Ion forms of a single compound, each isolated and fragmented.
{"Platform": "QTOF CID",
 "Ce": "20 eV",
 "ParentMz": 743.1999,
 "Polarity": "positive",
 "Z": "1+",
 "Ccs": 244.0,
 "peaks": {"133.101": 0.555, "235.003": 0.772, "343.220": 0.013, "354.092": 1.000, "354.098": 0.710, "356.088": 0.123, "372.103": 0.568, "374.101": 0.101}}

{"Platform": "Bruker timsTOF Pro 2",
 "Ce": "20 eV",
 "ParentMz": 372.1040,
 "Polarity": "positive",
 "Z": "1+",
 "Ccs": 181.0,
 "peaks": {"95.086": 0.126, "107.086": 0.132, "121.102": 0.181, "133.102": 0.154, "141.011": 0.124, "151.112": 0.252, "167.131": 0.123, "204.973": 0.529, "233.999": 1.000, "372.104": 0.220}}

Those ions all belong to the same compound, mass 371.0963 from 743.1999 as [2M+H]+, 371.0967 from 372.1040 as [M+H]+.
Elemental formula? C17H22ClNO4S. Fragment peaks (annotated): from the [M+H]+ precursor, 233.999 C8H9ClNO3S+; 204.973 C7H6ClO3S+; 151.112 C10H15O+; 133.102 C10H13+; 121.102 C9H13+. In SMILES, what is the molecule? COc1ccc(Cl)c(S(=O)(=O)N2CC3(CCOCC3)C2C2CC2)c1.
